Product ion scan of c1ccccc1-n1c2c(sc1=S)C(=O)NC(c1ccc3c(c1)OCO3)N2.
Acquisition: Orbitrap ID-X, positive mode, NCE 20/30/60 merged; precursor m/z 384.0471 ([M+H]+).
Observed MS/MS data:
30-100%	150.0548 [C8H8NO2+]; 234.9995 [C10H7N2OS2+]; 367.0199 [C18H11N2O3S2+]
5-30%	71.9901; 95.0490 [C6H7O+]; 103.9622; 104.0494 [C7H6N+]; 123.0440 [C7H7O2+]; 131.0603 [C8H7N2+]; 136.0215; 163.0324; 176.0342 [C9H6NO3+]; 204.0115; 295.0537; 384.0461 [C18H14N3O3S2+]
0-5%	119.0603 [C7H7N2+]
